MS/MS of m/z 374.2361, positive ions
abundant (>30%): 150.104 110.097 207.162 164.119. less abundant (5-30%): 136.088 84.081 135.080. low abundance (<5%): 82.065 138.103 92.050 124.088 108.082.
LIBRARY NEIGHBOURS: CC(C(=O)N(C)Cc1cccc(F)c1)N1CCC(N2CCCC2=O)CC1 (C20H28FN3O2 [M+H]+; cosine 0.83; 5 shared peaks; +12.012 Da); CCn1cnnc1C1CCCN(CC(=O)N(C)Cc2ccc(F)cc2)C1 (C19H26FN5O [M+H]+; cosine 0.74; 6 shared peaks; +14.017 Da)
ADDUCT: [M+H]+
FORMULA: C20H28FN5O
PRECURSOR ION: C20H29FN5O+
FRAGMENTS: 138.103 C7H12N3+, 110.097 C7H12N+, 84.081 C5H10N+, 82.065 C5H8N+
GROUPS: amide; tertiary amine; benzene ring; piperidine; aryl fluoride
SMILES: CCc1nc(C2CCN(C(C)C(=O)N(C)Cc3cccc(F)c3)CC2)n[nH]1
INSTRUMENT: Bruker timsTOF Pro 2
COLLISION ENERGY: 60 eV
CCS: 190.7
